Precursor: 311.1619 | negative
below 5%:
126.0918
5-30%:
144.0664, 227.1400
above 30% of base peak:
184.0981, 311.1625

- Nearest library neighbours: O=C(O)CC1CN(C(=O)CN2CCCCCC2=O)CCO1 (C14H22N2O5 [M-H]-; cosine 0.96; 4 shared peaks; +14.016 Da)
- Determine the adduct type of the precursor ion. [M-H]-
- Candidate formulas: C11H20F4N6 (+2.0 ppm), C15H24N2O5 (+2.1 ppm), C13H29FN2OS2 (-4.3 ppm); 27 CHNOPSFCl formulas within 10 ppm
- Elemental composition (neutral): C15H24N2O5
- RDBE: 5
- Translate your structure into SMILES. O=C(O)CC1CN(C(=O)CN2CCCCCCC2=O)CCO1
- Which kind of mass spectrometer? Bruker timsTOF Pro 2
- CE: stepped 20/40/60 eV
- Collision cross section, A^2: 175.5
